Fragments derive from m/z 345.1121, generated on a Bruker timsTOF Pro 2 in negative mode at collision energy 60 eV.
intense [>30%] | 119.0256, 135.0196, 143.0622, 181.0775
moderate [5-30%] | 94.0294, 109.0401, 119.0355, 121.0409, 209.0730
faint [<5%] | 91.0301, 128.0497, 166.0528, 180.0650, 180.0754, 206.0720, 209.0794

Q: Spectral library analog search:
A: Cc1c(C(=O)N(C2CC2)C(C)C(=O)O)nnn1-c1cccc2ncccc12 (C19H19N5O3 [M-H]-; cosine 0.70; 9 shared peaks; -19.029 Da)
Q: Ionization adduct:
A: [M-H]-
Q: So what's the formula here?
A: C18H14N6O2
Q: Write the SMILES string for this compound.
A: Cc1c(C(=O)Nc2ncccc2O)nnn1-c1cccc2ncccc12
